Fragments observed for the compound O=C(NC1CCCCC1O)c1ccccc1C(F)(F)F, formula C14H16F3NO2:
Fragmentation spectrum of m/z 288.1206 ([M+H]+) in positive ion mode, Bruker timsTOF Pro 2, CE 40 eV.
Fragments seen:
(130.0296, 6)
(145.0268, 42) C7H4F3+
(150.0363, 2)
(173.0218, 100) C8H4F3O+
